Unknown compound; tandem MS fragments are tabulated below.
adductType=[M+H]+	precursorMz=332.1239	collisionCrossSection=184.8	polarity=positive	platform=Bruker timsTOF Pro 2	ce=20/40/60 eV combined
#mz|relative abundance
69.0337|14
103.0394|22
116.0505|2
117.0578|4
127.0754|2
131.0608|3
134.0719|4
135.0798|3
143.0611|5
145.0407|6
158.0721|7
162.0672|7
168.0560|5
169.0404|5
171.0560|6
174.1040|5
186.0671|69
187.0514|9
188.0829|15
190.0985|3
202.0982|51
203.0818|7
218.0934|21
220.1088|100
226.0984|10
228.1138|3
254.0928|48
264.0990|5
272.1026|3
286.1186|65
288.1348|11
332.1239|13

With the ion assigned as [M+H]+, the free molecule has mass 332.1239 - 1.0073 = 331.1166.
Candidate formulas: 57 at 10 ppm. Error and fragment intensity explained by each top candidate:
C16H17N3O5 -0.6 ppm, 100%
C15H20F2NO3P +5.2 ppm, 98%
C14H22NO6P -5.6 ppm, 99%
C15H22ClNO5 -6.1 ppm, 97%
Formula C16H17N3O5 matches the most product ion signal (-0.6 ppm, 10 rings plus double bonds).
Fragment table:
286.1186 C15H16N3O3+, loss of formic acid (or H2O + CO) (CH2O2)
254.0928 C14H12N3O2+, loss of C2H6O3
220.1088 C11H14N3O2+, loss of C5H4O3
218.0934 C11H12N3O2+, loss of C5H6O3
202.0982 C11H12N3O+, loss of C5H6O4
186.0671 C10H8N3O+, loss of C6H10O4
103.0394 C4H7O3+, loss of C12H11N3O2
Putative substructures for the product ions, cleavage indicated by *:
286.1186 *C(C)(OC)C(=O)Nc1cccc(-c2noc(C3CC3)n2)c1
254.0928 *C(*)(C)C(=O)Nc1cccc(-c2noc(C3CC3)n2)c1
202.0982 *Nc1cccc(-c2noc(C3CC3)n2)c1
103.0394 *C(C)(OC)C(=O)O
Correct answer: COC(C)(C(=O)O)C(=O)Nc1cccc(-c2noc(C3CC3)n2)c1 with formula C16H17N3O5
